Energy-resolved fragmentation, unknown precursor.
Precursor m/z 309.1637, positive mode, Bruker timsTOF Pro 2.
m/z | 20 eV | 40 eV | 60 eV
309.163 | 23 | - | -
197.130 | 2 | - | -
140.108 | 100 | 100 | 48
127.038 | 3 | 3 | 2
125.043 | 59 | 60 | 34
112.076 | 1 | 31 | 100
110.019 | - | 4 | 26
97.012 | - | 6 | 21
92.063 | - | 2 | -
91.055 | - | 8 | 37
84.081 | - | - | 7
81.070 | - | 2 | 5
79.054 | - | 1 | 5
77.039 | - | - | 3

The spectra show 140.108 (C8H14NO+) as the strongest signal at low energy, with 112.076 (C6H10NO+) taking its place at high energy.
- State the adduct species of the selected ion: [M+H]+
- Assign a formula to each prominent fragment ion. 140.108 C8H14NO+; 125.043 C7H9S+; 112.076 C6H10NO+; 110.019 C6H6S+; 97.012 C5H5S+; 91.055 C7H7+
- Chemical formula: C16H24N2O2S
- What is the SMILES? CCc1ccc(CNC(=O)C2(N3CCOCC3)CCC2)s1
